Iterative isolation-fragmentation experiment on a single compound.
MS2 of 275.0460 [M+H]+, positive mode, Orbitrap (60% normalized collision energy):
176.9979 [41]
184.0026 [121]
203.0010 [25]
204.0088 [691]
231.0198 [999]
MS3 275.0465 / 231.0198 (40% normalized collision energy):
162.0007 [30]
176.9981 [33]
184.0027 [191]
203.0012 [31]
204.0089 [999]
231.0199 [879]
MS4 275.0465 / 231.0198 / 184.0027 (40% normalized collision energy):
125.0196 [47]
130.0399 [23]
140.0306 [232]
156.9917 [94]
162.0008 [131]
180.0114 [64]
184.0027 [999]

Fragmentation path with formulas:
C11H10F3N2OS+, minus C2H4O gives C9H6F3N2S+, minus CH2FN gives C8H4F2NS+
FORMULA: C11H9F3N2OS
SMILES: OC1CN(c2nc3cc(C(F)(F)F)ccc3s2)C1
